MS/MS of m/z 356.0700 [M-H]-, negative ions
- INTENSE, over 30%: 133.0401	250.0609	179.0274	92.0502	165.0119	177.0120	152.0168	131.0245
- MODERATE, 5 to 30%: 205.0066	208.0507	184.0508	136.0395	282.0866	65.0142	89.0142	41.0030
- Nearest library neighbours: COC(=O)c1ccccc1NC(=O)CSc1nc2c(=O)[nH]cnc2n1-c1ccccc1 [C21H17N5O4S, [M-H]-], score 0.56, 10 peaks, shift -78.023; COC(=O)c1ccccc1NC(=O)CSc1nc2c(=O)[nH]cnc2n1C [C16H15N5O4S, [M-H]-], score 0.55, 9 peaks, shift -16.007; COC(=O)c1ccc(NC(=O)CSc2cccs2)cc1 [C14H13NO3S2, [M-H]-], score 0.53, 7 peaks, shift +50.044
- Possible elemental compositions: C18H16FN3S2 (+0.9 ppm), C15H17FNO6P (-1.3 ppm), C16H18F2NO2PS (+2.5 ppm), C17H15N3O4S (-2.9 ppm); 55 CHNOPSFCl formulas within 5 ppm
- Formula: C17H15N3O4S
- Best-matching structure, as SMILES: COC(=O)c1ccccc1NC(=O)CSc1[nH]c(=O)cc(C)c1C#N
- Instrument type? Orbitrap ID-X, MSn scans merged into one pseudo-MS2
- Which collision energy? NCE 20/30/40/60 merged
